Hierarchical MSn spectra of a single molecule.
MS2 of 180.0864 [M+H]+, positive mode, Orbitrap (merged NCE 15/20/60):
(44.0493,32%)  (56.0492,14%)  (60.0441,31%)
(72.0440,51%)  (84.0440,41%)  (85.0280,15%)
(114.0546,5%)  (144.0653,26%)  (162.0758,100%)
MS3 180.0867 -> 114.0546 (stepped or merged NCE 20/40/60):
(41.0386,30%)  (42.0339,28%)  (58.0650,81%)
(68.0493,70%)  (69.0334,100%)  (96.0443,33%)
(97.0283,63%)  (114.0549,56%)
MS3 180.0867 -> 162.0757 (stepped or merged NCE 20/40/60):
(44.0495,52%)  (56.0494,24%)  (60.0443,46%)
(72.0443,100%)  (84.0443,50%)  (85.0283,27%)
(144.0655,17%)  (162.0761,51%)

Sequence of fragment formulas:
C6H14NO5+ -(CH6O3)-> C5H8NO2+
C6H14NO5+ -(H2O)-> C6H12NO4+
Molecular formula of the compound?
C6H13NO5
Give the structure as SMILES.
NC(C(O)C=O)C(O)C(O)CO
Compound:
Kanosamine
